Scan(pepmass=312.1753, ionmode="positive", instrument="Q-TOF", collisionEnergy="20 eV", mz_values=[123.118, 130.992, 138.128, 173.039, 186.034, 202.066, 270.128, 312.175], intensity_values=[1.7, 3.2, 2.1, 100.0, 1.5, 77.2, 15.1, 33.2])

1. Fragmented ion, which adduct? [M+H]+
2. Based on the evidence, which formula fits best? C15H25N3O2S
3. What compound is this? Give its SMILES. CC(C)(C)C1=CCN(S(=O)(=O)c2cnn(C(C)C)c2)CC1
